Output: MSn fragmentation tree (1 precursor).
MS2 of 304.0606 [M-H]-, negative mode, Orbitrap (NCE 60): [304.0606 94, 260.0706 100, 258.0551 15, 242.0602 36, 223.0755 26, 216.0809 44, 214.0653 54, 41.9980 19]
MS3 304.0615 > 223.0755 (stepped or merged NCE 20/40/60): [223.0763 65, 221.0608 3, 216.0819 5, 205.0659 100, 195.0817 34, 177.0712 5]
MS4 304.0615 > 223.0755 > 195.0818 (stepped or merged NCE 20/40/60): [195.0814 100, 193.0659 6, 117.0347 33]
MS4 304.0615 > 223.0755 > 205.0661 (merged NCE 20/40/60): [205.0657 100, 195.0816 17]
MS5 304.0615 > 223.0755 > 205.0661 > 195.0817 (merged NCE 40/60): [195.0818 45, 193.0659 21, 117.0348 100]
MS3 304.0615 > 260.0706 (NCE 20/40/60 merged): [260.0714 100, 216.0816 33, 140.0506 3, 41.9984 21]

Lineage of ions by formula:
C18H10NO4- -(CO2)-> C17H10NO2-
Formula: C18H11NO4
Smiles: O=C1NC(=O)c2c(O)c(-c3ccccc3)c(O)c3cccc1c23
